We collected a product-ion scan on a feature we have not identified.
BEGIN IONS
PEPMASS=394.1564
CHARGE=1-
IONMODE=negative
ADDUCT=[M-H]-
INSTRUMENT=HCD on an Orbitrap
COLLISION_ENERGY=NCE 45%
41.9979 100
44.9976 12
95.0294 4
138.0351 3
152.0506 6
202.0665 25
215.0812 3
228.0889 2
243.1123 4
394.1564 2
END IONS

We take [M-H]-, so the intact neutral weighs 394.1564 + 1.0073 = 395.1637 Da.
The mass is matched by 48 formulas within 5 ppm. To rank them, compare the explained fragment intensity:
C16H23FN7O2P +0.5 ppm, 100%
C15H19F2N9O2 +1.8 ppm, 100%
C22H22FN3O3 -2.1 ppm, 100%
C13H24F2N7O3P -2.4 ppm, 98%
C14H24ClF2N7O2 -2.9 ppm, 96%
The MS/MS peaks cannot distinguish C22H22FN3O3 from C15H19F2N9O2. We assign C22H22FN3O3 (-2.1 ppm error, RDBE 13).
Candidate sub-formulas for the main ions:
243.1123 C14H15N2O2-, loss of C8H6FNO
215.0812 C12H11N2O2-, loss of C10H10FNO
95.0294 C6H4F-, loss of C16H17N3O3
41.9979 CNO-, loss of C21H21FN2O2; cyanate
Each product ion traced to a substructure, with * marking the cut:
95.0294 *c1cccc(F)c1
Structure: C12(CCCN(C(=O)c3cccc(F)c3)C1)NC(=O)N(Cc1ccc(C)cc1)C2=O (C22H22FN3O3).
